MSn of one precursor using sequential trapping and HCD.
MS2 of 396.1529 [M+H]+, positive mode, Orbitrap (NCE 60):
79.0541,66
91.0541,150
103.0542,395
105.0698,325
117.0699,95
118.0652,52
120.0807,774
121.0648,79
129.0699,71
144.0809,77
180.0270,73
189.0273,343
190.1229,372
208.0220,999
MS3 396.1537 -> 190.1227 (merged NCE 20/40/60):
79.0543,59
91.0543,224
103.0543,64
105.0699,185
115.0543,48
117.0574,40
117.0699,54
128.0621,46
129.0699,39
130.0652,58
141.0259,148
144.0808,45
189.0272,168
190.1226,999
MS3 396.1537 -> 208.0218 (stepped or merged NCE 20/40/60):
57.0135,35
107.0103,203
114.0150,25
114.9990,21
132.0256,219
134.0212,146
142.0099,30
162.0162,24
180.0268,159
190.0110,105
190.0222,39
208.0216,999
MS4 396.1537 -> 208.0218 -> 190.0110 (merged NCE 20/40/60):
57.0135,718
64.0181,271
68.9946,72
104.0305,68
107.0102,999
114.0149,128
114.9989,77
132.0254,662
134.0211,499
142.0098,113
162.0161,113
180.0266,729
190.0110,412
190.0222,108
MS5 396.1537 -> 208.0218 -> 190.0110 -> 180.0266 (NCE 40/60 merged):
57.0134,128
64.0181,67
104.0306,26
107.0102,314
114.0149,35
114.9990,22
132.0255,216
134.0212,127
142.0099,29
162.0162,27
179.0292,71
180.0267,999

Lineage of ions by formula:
C19H21F3N3O3+ -(C7H5F3N2O2)-> C12H16NO+
What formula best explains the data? C19H20F3N3O3. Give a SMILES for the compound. O=C(NC(CN1CCOCC1)c1ccccc1)c1cc(C(F)(F)F)c[nH]c1=O.
